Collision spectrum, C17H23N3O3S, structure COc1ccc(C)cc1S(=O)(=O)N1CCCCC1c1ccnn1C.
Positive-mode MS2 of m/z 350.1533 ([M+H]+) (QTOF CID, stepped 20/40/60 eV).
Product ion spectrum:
mz:83.0614 ab:22 (C4H7N2+)
mz:91.0548 ab:49 (C7H7+)
mz:93.0705 ab:17 (C7H9+)
mz:149.1081 ab:27 (C9H13N2+)
mz:150.1041 ab:13 (C8H12N3+)
mz:185.0275 ab:29 (C8H9O3S+)
mz:268.1009 ab:51 (C13H18NO3S+)
mz:350.1542 ab:100 (C17H24N3O3S+)
Ion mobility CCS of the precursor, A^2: 178.5
